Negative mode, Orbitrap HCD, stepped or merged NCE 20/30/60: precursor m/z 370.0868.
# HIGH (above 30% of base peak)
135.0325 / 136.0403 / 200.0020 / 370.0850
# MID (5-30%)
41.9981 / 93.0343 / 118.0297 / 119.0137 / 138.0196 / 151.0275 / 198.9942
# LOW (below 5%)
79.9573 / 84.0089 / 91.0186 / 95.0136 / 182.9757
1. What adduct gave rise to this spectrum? [M-H]-
2. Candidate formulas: C18H17N3O4S (+0.3 ppm), C13H15ClF5N5 (+1.2 ppm), C10H16ClF6N5O (-1.8 ppm), C11H11F6N7O (+3.1 ppm), C19H18NO5P (+4.9 ppm); 66 CHNOPSFCl formulas within 5 ppm
3. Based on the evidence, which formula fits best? C18H17N3O4S
4. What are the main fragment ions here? 200.0020 C7H6NO4S-, 198.9942 C7H5NO4S-, 136.0403 C7H6NO2-, 135.0325 C7H5NO2-, 119.0137 C7H3O2-, 118.0297 C7H4NO-, 93.0343 C6H5O-, 41.9981 CNO-
5. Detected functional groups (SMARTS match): amide; phenol; aniline nitrogen; sulfonamide; benzene ring; indole
6. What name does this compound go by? CD73-IN-1
7. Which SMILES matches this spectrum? NC(=O)c1cc(S(=O)(=O)Nc2ccc3cc(C4CC4)[nH]c3c2)ccc1O
